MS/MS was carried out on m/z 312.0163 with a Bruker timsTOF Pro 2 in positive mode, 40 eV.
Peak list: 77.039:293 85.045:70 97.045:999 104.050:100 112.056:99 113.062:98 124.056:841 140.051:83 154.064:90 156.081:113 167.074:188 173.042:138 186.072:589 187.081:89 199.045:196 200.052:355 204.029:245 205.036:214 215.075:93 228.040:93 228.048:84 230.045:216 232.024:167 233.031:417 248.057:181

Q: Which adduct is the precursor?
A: [M+H-CH3OH]+
Q: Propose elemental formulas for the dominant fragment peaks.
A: 232.024 C12H10NS2+; 124.056 C7H7FN+; 112.056 C6H7FN+; 97.045 C6H6F+
Q: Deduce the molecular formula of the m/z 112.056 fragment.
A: C6H7FN+
Q: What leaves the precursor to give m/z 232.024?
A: CHFO3
Q: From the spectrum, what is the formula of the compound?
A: C14H14FNO4S2
Q: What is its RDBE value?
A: 8
Q: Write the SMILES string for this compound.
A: COC(=O)c1scc(C)c1S(=O)(=O)Nc1ccc(C)cc1F
